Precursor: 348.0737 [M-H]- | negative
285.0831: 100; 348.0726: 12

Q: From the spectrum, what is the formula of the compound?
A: C17H19NO3S2
Q: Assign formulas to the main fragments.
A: 285.0831 C16H15NO2S-
Q: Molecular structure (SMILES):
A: S(C)(=O)Cc1cccc(NC(=O)c2cc3c(s2)CCOC3)c1C
Q: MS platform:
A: Bruker timsTOF Pro 2
Q: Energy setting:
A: 20 eV
Q: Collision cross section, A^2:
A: 190.2
